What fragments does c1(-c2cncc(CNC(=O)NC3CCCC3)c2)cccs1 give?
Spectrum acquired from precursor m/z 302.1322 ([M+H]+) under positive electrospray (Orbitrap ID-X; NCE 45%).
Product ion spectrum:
62.0183 65
174.0374 61 C10H8NS+
191.0638 69 C10H11N2S+
217.0432 999 C11H9N2OS+
302.1326 28 C16H20N3OS+
